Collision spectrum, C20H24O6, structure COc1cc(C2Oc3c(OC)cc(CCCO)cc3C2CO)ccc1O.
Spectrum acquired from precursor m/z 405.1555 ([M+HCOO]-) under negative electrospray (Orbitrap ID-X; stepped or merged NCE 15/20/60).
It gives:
strong (>30%): 329.1382 [C19H21O5-] 341.1383 [C20H21O5-] 269.0806 [C16H13O4-]
medium (5-30%): 311.0921 [C18H15O5-] 299.0916 [C17H15O5-] 314.1161 [C18H18O5-]
